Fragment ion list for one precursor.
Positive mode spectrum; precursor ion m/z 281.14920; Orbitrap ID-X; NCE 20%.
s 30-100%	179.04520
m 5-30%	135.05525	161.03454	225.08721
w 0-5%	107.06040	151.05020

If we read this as [M+H]+, the neutral should be 281.14920 - 1.0073 = 280.1419 Da.
With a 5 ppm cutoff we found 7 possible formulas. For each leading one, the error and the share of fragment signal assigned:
C12H22F2N2OS -0.6 ppm, 82%
C14H20N2O4 -1.4 ppm, 93%
C9H21ClN6O2 +1.7 ppm, 0%
C14H26ClFS -3.0 ppm, 6%
C15H21FN2S +3.5 ppm, 4%
With C14H20N2O4, the peak at m/z 151.05020 becomes C7H7N2O2+; with C12H22F2N2OS it stays unassigned.
With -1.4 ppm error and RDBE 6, C14H20N2O4 fits the fragments better than the alternatives.
Interpretation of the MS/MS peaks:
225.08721 C10H13N2O4+, loss of butene (C4H8)
179.04520 C8H7N2O3+, loss of C6H14O
161.03454 C8H5N2O2+, loss of C6H16O2
151.05020 C7H7N2O2+, loss of C7H14O2
135.05525 C7H7N2O+, loss of C7H14O3
107.06040 C6H7N2+, loss of C8H14O4
Taken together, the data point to CCOC(=O)C(NC(=O)OC(C)(C)C)c1ccncc1 (C14H20N2O4).
